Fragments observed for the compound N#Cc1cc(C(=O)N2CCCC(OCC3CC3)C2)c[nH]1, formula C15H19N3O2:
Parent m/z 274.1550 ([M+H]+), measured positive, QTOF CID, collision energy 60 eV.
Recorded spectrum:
mz,intensity
119.0243,100
84.0814,43
91.0298,37
64.0187,3
Ion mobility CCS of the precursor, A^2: 168.1
